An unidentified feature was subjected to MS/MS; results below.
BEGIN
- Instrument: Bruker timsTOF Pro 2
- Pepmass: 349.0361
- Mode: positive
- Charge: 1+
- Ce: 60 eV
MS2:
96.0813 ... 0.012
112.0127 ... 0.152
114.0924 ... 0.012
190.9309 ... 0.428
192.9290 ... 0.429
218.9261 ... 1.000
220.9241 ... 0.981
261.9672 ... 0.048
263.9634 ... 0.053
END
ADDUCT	[M+H]+
NEUTRAL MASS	348.0285
PRECURSOR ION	C13H16BrF2N2O2+
FRAGMENTS	261.9672 C9H7BrF2NO+; 218.9261 C7H2BrF2O+; 190.9309 C6H2BrF2+; 112.0127 C6H2F2+
FORMULA	C13H15BrF2N2O2
RDBE	6
GROUPS	amide; alcohol; tertiary amine; benzene ring; pyrrolidine; aryl fluoride; aryl bromide
SMILES	C1CN(CCNC(=O)c2cc(F)cc(Br)c2F)CC1O
